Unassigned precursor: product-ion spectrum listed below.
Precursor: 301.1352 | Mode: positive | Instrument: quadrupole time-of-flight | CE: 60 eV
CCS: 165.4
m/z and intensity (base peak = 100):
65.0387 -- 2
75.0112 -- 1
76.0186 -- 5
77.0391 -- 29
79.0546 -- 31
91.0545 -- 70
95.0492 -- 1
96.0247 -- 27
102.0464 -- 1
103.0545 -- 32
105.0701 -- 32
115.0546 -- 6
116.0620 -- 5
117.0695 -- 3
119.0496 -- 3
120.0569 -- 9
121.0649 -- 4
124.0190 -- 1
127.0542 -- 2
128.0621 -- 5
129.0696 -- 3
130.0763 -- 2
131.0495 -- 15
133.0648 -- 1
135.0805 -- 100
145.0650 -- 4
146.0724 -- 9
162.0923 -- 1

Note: [M+H]+ assumed; M = 301.1352 - 1.0073 = 300.1279 Da.
For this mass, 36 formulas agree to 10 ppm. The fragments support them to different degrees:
C10H17FN8S -0.6 ppm, 100%
C17H17FN2O2 +1.7 ppm, 100%
C14H18F2N2O3 -2.1 ppm, 100%
Candidates C17H17FN2O2 and C10H17FN8S explain the spectrum equally; C17H17FN2O2 is correct (+1.7 ppm, RDBE 10).
Breaking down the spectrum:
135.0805 C9H11O+, loss of C8H7FN2O
131.0495 C9H7O+, loss of C8H11FN2O
120.0569 C8H8O+, loss of C9H10FN2O
105.0701 C8H9+, loss of C9H9FN2O2
103.0545 C8H7+, loss of C9H11FN2O2
96.0247 C5H3FN+, loss of C12H15NO2
91.0545 C7H7+, loss of C10H11FN2O2; benzyl/tropylium
79.0546 C6H7+, loss of C11H11FN2O2
77.0391 C6H5+, loss of C11H13FN2O2; phenyl
Identification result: 1-(3-fluoropyridine-2-carbonyl)-8-methoxy-2,3,4,5-tetrahydro-1H-1-benzazepine (C17H17FN2O2) with SMILES COc1ccc2c(c1)N(C(=O)c1ncccc1F)CCCC2.
